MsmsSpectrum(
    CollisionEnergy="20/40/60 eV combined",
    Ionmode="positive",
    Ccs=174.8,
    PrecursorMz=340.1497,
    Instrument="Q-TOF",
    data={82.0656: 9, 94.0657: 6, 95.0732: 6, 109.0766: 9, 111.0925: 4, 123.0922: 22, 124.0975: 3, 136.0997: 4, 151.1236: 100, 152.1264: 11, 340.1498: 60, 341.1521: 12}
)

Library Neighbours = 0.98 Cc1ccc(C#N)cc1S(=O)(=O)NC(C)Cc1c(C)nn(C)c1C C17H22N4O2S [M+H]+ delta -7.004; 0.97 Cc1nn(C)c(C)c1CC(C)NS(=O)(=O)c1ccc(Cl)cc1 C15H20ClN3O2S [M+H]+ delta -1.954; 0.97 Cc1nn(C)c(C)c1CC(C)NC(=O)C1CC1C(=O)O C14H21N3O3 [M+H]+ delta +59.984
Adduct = [M+H]+
Neutral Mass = 339.1417
Candidate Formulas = C14H16F3N7 (+1.5 ppm), C16H22FN3O2S (+2.2 ppm), C15H27ClFNO2S (-3.2 ppm), C11H17N9O4 (+6.1 ppm), C9H19F2N9OS (+6.8 ppm); 49 CHNOPSFCl formulas within 10 ppm
Formula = C16H22FN3O2S
Name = 5-fluoro-2-methyl-N-[1-(1,3,5-trimethyl-1H-pyrazol-4-yl)propan-2-yl]benzene-1-sulfonamide
Smiles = Cc1ccc(F)cc1S(=O)(=O)NC(C)Cc1c(C)nn(C)c1C
